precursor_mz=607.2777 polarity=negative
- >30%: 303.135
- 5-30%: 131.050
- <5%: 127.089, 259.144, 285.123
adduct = [2M-H]-
neutral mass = 304.1423
formula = C16H20N2O4
smiles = CC1(C)C(=O)NCCN1C(=O)CCc1ccccc1C(=O)O
instrument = Bruker timsTOF Pro 2
collision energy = 20/40/60 eV combined
ccs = 244.9
